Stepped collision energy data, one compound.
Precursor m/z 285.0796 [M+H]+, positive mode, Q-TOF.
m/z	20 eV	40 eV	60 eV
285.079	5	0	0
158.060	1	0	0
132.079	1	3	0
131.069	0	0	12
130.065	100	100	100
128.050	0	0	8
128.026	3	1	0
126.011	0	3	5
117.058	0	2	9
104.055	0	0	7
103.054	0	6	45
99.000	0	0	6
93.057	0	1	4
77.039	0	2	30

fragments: 130.065 C9H8N+; 77.039 C6H5+
formula: C16H13ClN2O
smiles: O=C(Cc1c[nH]c2ccccc12)Nc1ccc(Cl)cc1
